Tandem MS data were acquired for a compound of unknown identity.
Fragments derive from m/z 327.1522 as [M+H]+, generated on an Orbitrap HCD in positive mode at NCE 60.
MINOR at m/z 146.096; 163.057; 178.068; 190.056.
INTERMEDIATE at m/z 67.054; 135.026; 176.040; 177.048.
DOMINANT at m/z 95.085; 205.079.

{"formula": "C19H22N2OS", "smiles": "CCc1ccc(-c2csc(NC(=O)C3CC4CCC3C4)n2)cc1"}
